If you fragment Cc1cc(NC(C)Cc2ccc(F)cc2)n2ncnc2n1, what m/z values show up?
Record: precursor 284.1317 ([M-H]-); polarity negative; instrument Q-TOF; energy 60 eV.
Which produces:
<productMz>147.067 83.037 132.058 106.040 133.051 174.078 109.046 148.060</productMz>
<height>100 34 20 16 11 10 9 8</height>
<annotation>"C7H7N4-" "" "" "" "C6H5N4-" "C8H8N5-" "C7H6F-" "C6H6N5-"</annotation>
CCS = 168.7
